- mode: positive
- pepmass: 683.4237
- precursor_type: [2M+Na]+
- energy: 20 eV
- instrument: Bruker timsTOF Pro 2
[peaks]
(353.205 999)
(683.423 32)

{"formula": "C17H26N6O"}
